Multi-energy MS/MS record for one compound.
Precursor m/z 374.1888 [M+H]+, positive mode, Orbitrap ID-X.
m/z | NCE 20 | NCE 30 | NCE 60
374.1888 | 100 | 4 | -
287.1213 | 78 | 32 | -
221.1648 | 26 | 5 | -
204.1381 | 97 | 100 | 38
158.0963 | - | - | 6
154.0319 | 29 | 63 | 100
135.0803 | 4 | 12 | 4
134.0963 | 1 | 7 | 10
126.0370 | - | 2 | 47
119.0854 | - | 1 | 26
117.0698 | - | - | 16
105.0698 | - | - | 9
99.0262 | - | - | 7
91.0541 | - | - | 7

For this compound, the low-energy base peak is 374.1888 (C20H28N3O2S+) and the high-energy base peak is 154.0319 (C7H8NOS+).
{"fragments": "287.1213 C16H19N2OS+; 221.1648 C13H21N2O+; 204.1381 C13H18NO+; 154.0319 C7H8NOS+; 126.0370 C6H8NS+; 119.0854 C9H11+; 117.0698 C9H9+", "formula": "C20H27N3O2S", "smiles": "O=C(Cc1nc(CC)cs1)NC(CN1CCOCC1)c1ccc(C)cc1"}
